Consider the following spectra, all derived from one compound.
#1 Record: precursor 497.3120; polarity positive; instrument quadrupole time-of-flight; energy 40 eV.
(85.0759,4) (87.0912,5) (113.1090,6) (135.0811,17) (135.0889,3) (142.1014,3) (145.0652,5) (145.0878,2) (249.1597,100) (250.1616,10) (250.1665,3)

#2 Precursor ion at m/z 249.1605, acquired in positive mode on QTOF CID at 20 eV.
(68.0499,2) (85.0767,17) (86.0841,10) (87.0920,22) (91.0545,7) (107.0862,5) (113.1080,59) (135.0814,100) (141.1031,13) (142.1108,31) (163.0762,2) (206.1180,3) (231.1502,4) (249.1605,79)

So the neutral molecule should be 248.1524 from 497.3120 as [2M+H]+, 248.1532 from 249.1605 as [M+H]+.
Formula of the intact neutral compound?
C14H20N2O2
Key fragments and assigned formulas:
from the [M+H]+ precursor, 142.1108 C7H14N2O+; 135.0814 C9H11O+; 113.1080 C6H13N2+; 87.0920 C4H11N2+; 85.0767 C4H9N2+
Resolved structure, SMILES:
Cc1ccccc1OC(C)C(=O)N1CCNCC1
